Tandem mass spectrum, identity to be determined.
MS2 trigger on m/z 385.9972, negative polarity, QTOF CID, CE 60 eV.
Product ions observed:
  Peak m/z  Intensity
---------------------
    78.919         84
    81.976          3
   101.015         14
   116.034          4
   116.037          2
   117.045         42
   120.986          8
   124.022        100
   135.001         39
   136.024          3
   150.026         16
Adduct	[M-H]-
Formula	C17H14BrN3OS
Smiles	CCc1cc(C#N)c(NC(=O)Cc2c[nH]c3cc(Br)ccc23)s1
Name	2-(6-bromo-1H-indol-3-yl)-N-(3-cyano-5-ethylthiophen-2-yl)acetamide
